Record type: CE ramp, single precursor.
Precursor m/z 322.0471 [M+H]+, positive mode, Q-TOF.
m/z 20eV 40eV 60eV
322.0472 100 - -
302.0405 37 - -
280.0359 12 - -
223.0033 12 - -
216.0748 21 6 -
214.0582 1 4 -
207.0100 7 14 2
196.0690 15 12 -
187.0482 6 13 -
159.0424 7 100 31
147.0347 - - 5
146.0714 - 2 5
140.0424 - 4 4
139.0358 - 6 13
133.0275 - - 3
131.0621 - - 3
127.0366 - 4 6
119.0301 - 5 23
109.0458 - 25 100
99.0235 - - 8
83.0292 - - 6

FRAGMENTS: 302.0405 C11H10F2N3O3S+, 280.0359 C9H9F3N3O2S+, 223.0033 C8H6F3O2S+, 159.0424 C8H6F3+, 139.0358 C8H5F2+
FORMULA: C11H10F3N3O3S
SMILES: Cc1nc(NS(=O)(=O)c2ccc(C)c(C(F)(F)F)c2)no1
